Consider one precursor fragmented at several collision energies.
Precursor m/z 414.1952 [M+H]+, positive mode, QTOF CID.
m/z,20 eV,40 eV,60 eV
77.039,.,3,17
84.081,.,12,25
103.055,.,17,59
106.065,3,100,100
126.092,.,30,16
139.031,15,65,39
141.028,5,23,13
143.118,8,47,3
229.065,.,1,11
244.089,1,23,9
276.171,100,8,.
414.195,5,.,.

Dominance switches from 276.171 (C15H22N3O2+) to 106.065 (C7H8N+) across the collision energy range.
1. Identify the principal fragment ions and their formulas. 276.171 C15H22N3O2+; 244.089 C15H15ClN+; 143.118 C7H15N2O+; 139.031 C8H8Cl+; 126.092 C7H12NO+; 106.065 C7H8N+; 103.055 C8H7+; 84.081 C5H10N+
2. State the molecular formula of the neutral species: C23H28ClN3O2
3. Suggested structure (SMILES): CC(=O)N1CCC(NC(=O)CN(c2ccccc2)C(C)c2ccc(Cl)cc2)CC1
